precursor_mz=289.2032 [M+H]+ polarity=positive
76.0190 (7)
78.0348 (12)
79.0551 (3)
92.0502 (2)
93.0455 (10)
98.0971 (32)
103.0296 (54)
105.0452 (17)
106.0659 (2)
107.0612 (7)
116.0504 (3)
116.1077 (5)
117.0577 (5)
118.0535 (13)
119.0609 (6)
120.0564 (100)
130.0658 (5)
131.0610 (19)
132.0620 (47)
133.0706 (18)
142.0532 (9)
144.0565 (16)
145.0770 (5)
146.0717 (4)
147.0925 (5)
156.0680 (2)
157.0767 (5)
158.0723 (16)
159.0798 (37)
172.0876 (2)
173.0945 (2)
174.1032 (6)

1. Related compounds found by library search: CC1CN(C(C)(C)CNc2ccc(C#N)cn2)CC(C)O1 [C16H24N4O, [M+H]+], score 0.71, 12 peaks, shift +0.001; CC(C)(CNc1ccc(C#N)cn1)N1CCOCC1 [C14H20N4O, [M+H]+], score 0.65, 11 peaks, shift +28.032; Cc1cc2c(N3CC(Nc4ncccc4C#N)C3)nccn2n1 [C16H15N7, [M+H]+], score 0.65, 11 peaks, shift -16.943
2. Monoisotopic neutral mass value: 288.1950
3. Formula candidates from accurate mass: C16H24N4O (+3.2 ppm), C16H32S2 (+4.8 ppm), C11H24F4N4 (+7.7 ppm), C15H28O5 (+7.8 ppm), C13H28N4OS (-8.5 ppm); 9 CHNOPSFCl formulas within 10 ppm
4. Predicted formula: C16H24N4O
5. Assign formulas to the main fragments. 120.0564 C6H6N3+; 103.0296 C6H3N2+; 98.0971 C6H12N+
6. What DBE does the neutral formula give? 7
7. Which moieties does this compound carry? tertiary amine, nitrile, pyridine, morpholine
8. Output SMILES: CC1CN(C(C)(C)CNc2ncccc2C#N)CC(C)O1
9. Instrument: Bruker timsTOF Pro 2
10. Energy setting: 60 eV
11. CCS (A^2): 170.0
